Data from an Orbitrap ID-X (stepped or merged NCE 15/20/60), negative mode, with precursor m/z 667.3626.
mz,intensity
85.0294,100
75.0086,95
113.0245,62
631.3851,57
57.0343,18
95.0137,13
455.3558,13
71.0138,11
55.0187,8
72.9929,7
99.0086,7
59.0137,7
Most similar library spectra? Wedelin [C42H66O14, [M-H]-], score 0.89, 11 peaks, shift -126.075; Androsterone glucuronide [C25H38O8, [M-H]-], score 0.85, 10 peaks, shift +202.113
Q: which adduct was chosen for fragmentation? [M+Cl]-
What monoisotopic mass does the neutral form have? 632.3924
Elemental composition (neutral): C36H56O9
Which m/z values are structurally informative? 113.0245 = hexuronic-acid or hexose ring fragment, 59.0137 = acetate or sugar cross-ring ion
Proposed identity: Calenduloside E
Tentative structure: CC1(C)CCC2(C(=O)O)CCC3(C)C(=CCC4C5(C)CCC(OC6OC(C(=O)O)C(O)C(O)C6O)C(C)(C)C5CCC43C)C2C1
Where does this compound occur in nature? Hedera taurica, Aralia elata, Hedera helix, among others
